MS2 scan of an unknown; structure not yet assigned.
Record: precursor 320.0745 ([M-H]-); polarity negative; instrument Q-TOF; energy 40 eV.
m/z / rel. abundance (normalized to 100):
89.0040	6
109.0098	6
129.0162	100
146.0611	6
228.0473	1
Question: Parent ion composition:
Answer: C16H12F2NO4-
Question: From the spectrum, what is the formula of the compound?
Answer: C16H13F2NO4
Question: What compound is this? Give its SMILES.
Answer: O=C(O)c1cccc(C(=O)NCCOc2ccc(F)cc2F)c1
